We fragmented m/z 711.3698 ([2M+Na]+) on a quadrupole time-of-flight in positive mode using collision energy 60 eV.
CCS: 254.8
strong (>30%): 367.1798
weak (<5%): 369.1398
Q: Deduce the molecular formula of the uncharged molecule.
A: C20H25FN2O2
Q: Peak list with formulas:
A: 367.1798 C20H25FN2NaO2+
Q: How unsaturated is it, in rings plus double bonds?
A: 9
